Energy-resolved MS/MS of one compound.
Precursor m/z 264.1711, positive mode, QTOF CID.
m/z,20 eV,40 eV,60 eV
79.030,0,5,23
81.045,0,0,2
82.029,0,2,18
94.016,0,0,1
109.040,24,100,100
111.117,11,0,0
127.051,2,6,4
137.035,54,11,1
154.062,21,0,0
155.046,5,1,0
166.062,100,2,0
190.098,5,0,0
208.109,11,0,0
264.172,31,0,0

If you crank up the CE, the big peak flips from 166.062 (C7H8N3O2+) to 109.040 (C5H5N2O+).
1. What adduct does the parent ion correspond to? [M+H]+
2. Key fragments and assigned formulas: 208.109 C10H14N3O2+; 166.062 C7H8N3O2+; 154.062 C6H8N3O2+; 137.035 C6H5N2O2+; 111.117 C8H15+; 109.040 C5H5N2O+; 79.030 C4H3N2+
3. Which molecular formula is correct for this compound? C14H21N3O2
4. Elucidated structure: COc1cncc(C(=O)N2CC(C)(C)C2C(C)C)n1
